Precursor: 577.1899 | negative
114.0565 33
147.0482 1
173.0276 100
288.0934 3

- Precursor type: [2M-H]-
- What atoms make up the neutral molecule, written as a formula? C12H19NO5S
- Proposed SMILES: O=C(O)C1CCN(C(=O)CS(=O)(=O)C2CCCC2)C1
- Which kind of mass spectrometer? Bruker timsTOF Pro 2
- Collision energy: 60 eV
- Collision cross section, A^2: 229.5
